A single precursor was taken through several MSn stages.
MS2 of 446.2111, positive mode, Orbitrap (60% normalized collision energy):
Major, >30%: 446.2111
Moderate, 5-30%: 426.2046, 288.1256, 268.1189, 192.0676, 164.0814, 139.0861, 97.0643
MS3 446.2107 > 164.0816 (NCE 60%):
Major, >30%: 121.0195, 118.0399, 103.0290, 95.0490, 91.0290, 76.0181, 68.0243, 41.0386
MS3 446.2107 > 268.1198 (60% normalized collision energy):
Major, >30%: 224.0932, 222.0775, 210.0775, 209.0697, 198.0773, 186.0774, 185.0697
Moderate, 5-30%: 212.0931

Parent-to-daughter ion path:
C21H26F2N7O2+ -(C7H12F2N2O)-> C14H14N5O+
The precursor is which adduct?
[M+H]+
Based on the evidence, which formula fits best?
C21H25F2N7O2
Enter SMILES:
Nc1cc(C(F)F)c(-c2nc(N3C4CCC3COC4)nc(N3C4CCC3COC4)n2)cn1
